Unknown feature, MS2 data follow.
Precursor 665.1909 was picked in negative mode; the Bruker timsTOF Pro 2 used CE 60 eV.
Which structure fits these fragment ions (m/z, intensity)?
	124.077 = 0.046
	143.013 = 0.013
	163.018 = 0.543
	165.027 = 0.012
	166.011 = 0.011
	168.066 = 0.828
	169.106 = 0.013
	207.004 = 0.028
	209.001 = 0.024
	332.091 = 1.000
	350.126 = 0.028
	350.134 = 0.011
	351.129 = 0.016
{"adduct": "[2M-H]-", "fragments": "332.091 C15H14F4NO3-; 168.066 C8H10NO3-; 163.018 C7H3F4-", "formula": "C15H15F4NO3", "groups": "carboxylic acid, amide, benzene ring, trifluoromethyl, aryl fluoride", "smiles": "C(=O)(NC1CCC(C(=O)O)CC1)c1ccc(F)cc1C(F)(F)F", "name": "4-[4-fluoro-2-(trifluoromethyl)benzamido]cyclohexane-1-carboxylic acid"}
